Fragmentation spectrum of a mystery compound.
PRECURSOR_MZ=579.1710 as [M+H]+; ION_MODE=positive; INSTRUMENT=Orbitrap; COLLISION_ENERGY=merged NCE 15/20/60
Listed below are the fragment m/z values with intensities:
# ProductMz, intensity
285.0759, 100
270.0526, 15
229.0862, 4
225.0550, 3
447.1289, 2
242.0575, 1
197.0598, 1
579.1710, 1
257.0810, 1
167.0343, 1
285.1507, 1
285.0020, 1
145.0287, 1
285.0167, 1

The [M+H]+ assignment implies a neutral mass of 579.1710 - 1.0073 = 578.1637 Da.
Mass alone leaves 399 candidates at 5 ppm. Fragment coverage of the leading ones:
C27H21F3N8O4 -0.1 ppm, 99%
C30H33Cl2FO6 -0.2 ppm, 99%
C23H26F4N4O9 +0.2 ppm, 100%
C27H30O14 +0.3 ppm, 98%
C29H27FN4O6S +0.3 ppm, 100%
Candidate C27H30O14 preferred (+0.3 ppm, RDBE 13); candidates such as C23H26F4N4O9 achieve the same coverage only with more heteroatom kinds.
Identify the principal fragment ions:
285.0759 C16H13O5+, loss of C11H18O9
270.0526 C15H10O5+, loss of C12H21O9
225.0550 C14H9O3+, loss of C13H22O11
Pieces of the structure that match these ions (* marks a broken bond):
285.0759 *Oc1cc2occ(-c3ccc(O)cc3)c(=O)c2cc1OC
270.0526 *Oc1cc2occ(-c3ccc(O)cc3)c(=O)c2cc1O*
Result: 6''-O-xylosyl-glycitin | C27H30O14 | COc1cc2c(=O)c(-c3ccc(O)cc3)coc2cc1OC1OC(COC2OCC(O)C(O)C2O)C(O)C(O)C1O
